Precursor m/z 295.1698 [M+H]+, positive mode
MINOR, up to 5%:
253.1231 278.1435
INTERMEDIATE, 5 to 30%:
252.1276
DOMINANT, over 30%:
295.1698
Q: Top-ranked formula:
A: C13H22N6S
Q: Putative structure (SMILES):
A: CCCNc1nc(SCCC)nc2c1cnn2CCN
Q: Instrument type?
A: Orbitrap ID-X
Q: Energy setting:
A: 20% (normalized)
